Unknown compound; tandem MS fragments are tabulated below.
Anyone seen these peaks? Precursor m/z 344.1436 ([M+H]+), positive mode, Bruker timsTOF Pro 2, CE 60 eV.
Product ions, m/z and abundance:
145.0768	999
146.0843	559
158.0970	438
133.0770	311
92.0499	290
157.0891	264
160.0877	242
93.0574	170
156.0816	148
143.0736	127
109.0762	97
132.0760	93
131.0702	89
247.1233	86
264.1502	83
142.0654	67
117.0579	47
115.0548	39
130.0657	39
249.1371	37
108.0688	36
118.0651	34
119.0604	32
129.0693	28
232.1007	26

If [M+H]+ is correct, the neutral compound is 344.1436 - 1.0073 = 343.1363 Da.
Accurate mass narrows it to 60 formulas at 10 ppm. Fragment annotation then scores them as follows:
C15H22FN3O3S -0.8 ppm, 100%
C13H16F3N7O -1.5 ppm, 98%
C18H21N3O2S +2.6 ppm, 100%
C15H19F2N3O4 +5.7 ppm, 100%
Equal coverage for C18H21N3O2S and C15H19F2N3O4 in the MS/MS; the formula we report is C18H21N3O2S (+2.6 ppm, RDBE 10).
Here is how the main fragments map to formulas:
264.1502 C17H18N3+, loss of CH4O2S
247.1233 C17H15N2+, loss of CH7NO2S
160.0877 C9H10N3+, loss of C9H12O2S
146.0843 C9H10N2+, loss of C9H12NO2S
145.0768 C9H9N2+, loss of C9H13NO2S
133.0770 C8H9N2+, loss of C10H13NO2S
130.0657 C9H8N+, loss of C9H14N2O2S
117.0579 C8H7N+, loss of C10H15N2O2S
115.0548 C9H7+, loss of C9H15N3O2S
Fragmentation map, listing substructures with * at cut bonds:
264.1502 *Cc1cccc(NCc2cnc3ccc(C)cn23)c1C
160.0877 *NCc1cnc2ccc(C)cn12
146.0843 *Cc1cnc2ccc(C)cn12
145.0768 *Cc1cnc2ccc(C)cn12
Verdict: Cc1ccc2ncc(CNc3cccc(CS(C)(=O)=O)c3C)n2c1 (formula C18H21N3O2S).
